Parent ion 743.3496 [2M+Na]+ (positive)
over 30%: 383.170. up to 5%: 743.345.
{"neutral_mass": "360.1798", "formula": "C18H24N4O4", "instrument": "Bruker timsTOF Pro 2", "collision_energy": "20 eV", "ccs": "276.0"}
